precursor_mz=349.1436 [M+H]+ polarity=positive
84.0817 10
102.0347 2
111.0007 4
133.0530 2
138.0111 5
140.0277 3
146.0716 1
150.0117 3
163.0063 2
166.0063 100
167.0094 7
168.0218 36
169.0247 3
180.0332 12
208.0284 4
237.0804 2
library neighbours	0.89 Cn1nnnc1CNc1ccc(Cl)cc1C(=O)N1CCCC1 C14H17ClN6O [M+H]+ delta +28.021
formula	C17H21ClN4O2
fragments	180.0332 C8H7ClN3+; 168.0218 C8H7ClNO+; 166.0063 C8H5ClNO+
smiles	CC(C)c1nc(CNc2ccc(Cl)cc2C(=O)N2CCCC2)no1
instrument	Bruker timsTOF Pro 2
collision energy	40 eV
ccs	181.6
